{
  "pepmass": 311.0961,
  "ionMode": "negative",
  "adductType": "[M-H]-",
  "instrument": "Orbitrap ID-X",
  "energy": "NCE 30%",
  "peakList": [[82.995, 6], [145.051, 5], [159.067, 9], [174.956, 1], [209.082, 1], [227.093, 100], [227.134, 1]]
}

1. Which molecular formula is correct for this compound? C16H16N4OS
2. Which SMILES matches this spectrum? c12ncccc1c(NCC(O)(c1cccs1)C1CC1)ncn2
